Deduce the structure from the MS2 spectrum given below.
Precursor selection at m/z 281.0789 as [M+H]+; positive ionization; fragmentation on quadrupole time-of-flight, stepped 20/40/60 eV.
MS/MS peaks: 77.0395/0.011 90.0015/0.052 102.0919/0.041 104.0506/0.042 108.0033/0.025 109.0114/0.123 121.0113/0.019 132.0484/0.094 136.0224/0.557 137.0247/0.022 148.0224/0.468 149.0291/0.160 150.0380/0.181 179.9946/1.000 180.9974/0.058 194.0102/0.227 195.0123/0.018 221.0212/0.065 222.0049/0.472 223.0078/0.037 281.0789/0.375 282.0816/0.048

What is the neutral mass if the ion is [M+H]+? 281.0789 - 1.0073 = 280.0716 Da.
Searched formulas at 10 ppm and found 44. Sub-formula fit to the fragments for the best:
C8H11F3N6S -0.6 ppm, 37%
C7H15F3N2O4S +4.1 ppm, 65%
C13H16N2OS2 +4.4 ppm, 89%
C5H12F4N6OS -4.7 ppm, 43%
C10H12N6O2S -9.4 ppm, 43%
With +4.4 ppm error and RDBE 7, C13H16N2OS2 fits the fragments better than the alternatives.
Main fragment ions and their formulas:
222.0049 C10H8NOS2+, loss of C3H9N
194.0102 C9H8NS2+, loss of C4H9NO
179.9946 C8H6NS2+, loss of C5H11NO
148.0224 C8H6NS+, loss of C5H11NOS
136.0224 C7H6NS+, loss of C6H11NOS
These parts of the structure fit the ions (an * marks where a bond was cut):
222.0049 *C(=O)CSCc1nc2ccccc2s1
194.0102 *CSCc1nc2ccccc2s1
179.9946 *SCc1nc2ccccc2s1
148.0224 *Cc1nc2ccccc2s1
We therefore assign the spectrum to CC(C)NC(=O)CSCc1nc2ccccc2s1, a compound of formula C13H16N2OS2.
